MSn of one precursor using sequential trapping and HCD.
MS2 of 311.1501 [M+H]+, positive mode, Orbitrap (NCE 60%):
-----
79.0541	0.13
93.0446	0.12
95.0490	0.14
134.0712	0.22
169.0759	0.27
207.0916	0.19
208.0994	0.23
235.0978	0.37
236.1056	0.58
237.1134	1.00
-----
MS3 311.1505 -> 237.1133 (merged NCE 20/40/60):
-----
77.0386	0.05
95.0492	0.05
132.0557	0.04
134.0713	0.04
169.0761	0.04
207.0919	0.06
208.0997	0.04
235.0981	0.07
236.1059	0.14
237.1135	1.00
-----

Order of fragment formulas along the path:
C17H19N4O2+ -(C3H6O2)-> C14H13N4+
Q: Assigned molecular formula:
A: C17H18N4O2
Q: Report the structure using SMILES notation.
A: c1ccccc1C(OCC)C(=O)Nc1cnc2n[nH]c(C)c2c1
Q: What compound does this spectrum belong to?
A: 2-ethoxy-N-{3-methyl-1H-pyrazolo[3,4-b]pyridin-5-yl}-2-phenylacetamide
